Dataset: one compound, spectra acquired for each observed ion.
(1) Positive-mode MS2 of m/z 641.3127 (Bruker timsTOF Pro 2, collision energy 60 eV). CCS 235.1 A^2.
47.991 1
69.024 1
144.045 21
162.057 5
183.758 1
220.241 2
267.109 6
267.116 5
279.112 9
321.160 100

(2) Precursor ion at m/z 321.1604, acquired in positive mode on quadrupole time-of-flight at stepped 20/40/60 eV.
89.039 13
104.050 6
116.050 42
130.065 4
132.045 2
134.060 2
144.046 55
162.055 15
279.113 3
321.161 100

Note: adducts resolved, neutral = 320.1527 from 641.3127 as [2M+H]+; 320.1531 from 321.1604 as [M+H]+.
Formula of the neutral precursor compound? C20H20N2O2. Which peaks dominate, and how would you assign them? from the [2M+H]+ precursor, 321.160 C20H21N2O2+; 279.112 C17H15N2O2+; 162.057 C9H8NO2+; 144.045 C9H6NO+. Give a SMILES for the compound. COc1cccc2c1CCCCN2C(=O)c1cccc(CC#N)c1.
